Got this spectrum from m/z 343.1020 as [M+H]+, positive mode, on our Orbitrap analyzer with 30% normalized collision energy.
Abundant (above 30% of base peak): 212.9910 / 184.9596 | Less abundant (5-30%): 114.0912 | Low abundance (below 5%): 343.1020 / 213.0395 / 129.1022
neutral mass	342.0943
formula	C15H23BrN2O2
groups	secondary amine, tertiary amine, benzene ring, morpholine, aryl bromide
smiles	CCOc1ccc(CNCCN2CCOCC2)cc1Br
